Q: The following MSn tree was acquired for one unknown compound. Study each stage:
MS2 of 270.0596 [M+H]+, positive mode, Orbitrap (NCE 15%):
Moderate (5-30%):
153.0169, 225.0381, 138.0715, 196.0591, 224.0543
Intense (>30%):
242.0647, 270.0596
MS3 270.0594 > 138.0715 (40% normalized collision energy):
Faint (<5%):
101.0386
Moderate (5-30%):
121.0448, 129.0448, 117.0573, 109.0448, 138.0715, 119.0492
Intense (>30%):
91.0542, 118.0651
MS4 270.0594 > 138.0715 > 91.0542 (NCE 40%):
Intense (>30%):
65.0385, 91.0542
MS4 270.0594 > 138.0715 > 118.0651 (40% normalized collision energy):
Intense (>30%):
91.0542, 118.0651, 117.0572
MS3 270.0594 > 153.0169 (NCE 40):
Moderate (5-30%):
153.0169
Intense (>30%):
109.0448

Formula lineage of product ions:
C12H13FNO3S+ -(C4H4O3S)-> C8H9FN+ -(CH2FN)-> C7H7+
C12H13FNO3S+ -(C4H4O3S)-> C8H9FN+ -(FH)-> C8H8N+
C12H13FNO3S+ -(C4H7NO3)-> C8H6FS+
Suggest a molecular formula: C12H12FNO3S. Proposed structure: O=C(O)C1CSC(Cc2ccccc2F)C(=O)N1.
